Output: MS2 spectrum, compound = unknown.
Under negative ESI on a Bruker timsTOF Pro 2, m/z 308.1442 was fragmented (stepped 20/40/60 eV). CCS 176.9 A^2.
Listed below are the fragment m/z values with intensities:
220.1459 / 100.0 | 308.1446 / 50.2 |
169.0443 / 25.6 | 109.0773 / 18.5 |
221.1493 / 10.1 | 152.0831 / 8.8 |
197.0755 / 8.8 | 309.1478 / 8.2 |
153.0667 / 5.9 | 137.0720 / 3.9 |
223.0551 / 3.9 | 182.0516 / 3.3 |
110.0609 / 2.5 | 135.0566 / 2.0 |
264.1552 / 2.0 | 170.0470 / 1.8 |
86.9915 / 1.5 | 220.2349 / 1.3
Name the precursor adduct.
[M-H]-
Suggest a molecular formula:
C15H23N3O2S
Write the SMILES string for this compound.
C1CCCC1NC(=O)C(C)Sc1nc(O)cc(CCC)n1
